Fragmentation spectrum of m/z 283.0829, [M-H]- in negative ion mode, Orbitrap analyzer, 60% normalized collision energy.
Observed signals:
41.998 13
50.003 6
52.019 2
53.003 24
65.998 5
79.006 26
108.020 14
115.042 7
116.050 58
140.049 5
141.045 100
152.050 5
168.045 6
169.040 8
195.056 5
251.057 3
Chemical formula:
C14H12N4O3
Looking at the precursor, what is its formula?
C14H11N4O3-
Major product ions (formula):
141.045 C9H5N2-; 116.050 C8H6N-; 108.020 C4H2N3O-; 79.006 C4HNO-; 41.998 CNO-
Is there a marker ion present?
41.998 = cyanate
In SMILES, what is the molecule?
COC(=O)c1[nH]ncc1NC(=O)c1ccc2cc[nH]c2c1
